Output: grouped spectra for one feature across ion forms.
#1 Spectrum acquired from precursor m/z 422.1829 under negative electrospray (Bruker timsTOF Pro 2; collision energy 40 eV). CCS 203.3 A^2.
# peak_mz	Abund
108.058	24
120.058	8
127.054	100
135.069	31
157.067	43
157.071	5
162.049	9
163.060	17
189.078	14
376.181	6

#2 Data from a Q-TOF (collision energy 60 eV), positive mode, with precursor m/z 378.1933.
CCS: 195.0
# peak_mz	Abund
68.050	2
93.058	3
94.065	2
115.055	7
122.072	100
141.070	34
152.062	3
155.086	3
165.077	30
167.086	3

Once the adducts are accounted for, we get 377.1847 from 422.1829 as [M+HCOO]-, 377.1860 from 378.1933 as [M+H]+.
Formula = C21H23N5O2
Fragments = from the [M+HCOO]- precursor, 189.078 C9H9N4O-, 157.067 C11H9O-, 135.069 C6H7N4-, 127.054 C10H7-, 108.058 C5H6N3-
Smiles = O=C(NCc1nnc2n1CCC2)N1CC(OCc2cccc3ccccc23)C1
